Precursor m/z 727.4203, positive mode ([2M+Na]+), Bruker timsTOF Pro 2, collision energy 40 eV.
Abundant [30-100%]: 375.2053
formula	C22H28N2O2
